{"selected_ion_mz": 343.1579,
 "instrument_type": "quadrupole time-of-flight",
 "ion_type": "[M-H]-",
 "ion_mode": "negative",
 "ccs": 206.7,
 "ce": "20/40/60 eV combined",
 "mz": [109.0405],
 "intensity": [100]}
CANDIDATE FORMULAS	C18H21FN4O2 (+0.9 ppm), C17H28O5S (-1.7 ppm), C13H22ClFN8 (+3.4 ppm), C12H23F3N4O4 (-5.7 ppm), C13H30ClN2O4P (+5.8 ppm); 52 CHNOPSFCl formulas within 10 ppm
FORMULA	C18H21FN4O2
FRAGMENTS	109.0405 C5H5N2O-
SMILES	O=C(Nc1cccc(F)c1)C1CCN(Cc2noc(C3CC3)n2)CC1
